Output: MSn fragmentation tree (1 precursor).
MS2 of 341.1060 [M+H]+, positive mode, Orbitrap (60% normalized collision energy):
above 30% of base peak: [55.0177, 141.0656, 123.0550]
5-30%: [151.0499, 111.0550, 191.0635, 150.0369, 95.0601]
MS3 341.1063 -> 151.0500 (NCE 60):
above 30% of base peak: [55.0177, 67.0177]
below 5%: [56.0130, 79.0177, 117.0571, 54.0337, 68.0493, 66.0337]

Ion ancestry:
C17H17N4O2S+ -(C10H10N2S)-> C7H7N2O2+
State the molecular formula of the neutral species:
C17H16N4O2S
Predicted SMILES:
n1c(-c2ccccc2NC(=O)Cn2cnc(C)cc2=O)csc1C
